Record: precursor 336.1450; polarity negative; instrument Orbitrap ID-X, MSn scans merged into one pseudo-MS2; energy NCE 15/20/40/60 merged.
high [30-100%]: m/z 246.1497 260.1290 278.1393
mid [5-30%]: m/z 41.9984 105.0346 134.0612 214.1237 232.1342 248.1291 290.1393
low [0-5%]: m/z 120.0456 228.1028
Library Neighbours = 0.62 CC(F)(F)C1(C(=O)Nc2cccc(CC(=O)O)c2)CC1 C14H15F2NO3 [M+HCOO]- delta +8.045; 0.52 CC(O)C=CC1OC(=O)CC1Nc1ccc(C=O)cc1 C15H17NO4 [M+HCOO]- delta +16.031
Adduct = [M+HCOO]-
Neutral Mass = 291.1471
Candidate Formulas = C16H21NO4 (-0.9 ppm), C11H22ClN5O2 (+2.0 ppm), C11H21F4NO3 (+3.6 ppm), C17H22FNS (+3.8 ppm); 10 CHNOPSFCl formulas within 5 ppm
Formula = C16H21NO4
Neutral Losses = CH2O2 (formic acid from the adduct) to 290.1393
Smiles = COC1CCCCC1NC(=O)c1cccc(CC(=O)O)c1
